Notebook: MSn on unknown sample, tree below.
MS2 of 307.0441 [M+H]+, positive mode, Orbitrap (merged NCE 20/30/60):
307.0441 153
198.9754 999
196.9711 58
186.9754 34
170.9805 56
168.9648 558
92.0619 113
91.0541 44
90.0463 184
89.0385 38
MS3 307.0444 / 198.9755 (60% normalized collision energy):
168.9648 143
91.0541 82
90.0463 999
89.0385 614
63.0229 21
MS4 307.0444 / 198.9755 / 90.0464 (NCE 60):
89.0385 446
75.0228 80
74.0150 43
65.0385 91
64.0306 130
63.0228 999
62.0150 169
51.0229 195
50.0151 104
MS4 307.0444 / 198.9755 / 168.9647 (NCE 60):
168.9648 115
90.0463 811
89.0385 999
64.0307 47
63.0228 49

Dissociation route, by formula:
C14H16BrN2O+, minus C6H8N2 gives C8H8BrO+, minus CH2BrO gives C7H6+
C14H16BrN2O+, minus C6H8N2 gives C8H8BrO+, minus CH2O gives C7H6Br+
1. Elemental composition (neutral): C14H15BrN2O
2. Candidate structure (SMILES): COc1ccc(Br)cc1CNCc1ccccn1
